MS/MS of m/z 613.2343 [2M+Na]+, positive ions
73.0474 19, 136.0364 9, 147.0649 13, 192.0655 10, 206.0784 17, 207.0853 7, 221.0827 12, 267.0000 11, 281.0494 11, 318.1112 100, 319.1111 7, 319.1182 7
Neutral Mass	295.1220
Formula	C15H18FNO4
Fragments	318.1112 C15H18FNNaO4+; 206.0784 C9H13NNaO3+; 136.0364 C5H7NNaO2+
Smiles	CCC(Oc1ccccc1F)C(=O)N1CCC(C(=O)O)C1
Name	1-[2-(2-fluorophenoxy)butanoyl]pyrrolidine-3-carboxylic acid
Instrument	Bruker timsTOF Pro 2
Collision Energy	60 eV
Ccs	228.4
